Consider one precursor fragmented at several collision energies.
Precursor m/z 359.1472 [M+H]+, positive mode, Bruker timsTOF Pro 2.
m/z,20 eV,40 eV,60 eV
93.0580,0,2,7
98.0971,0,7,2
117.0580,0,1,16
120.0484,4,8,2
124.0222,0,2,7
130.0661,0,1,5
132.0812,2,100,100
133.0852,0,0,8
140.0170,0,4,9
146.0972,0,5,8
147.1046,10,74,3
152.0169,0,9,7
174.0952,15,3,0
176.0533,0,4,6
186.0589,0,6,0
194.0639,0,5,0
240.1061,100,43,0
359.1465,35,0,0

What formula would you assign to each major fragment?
240.1061 C12H18NO2S+, 174.0952 C8H16NOS+, 147.1046 C10H13N+
Write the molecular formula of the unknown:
C16H26N2O3S2
Best-matching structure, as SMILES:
CCS(=O)(=O)c1ccccc1NCC(C)(C)N1CCS(=O)CC1
